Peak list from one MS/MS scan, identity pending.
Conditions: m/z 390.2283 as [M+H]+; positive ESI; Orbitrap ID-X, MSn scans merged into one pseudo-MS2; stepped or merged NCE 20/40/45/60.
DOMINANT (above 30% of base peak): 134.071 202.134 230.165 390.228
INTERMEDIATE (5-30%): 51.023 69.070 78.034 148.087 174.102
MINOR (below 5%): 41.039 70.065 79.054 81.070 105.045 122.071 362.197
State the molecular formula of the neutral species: C23H27N5O. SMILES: n1cnc(N2CCC(Cn3c(C)nc4ccccc4c3=O)CC2)cc1C1CCC1.
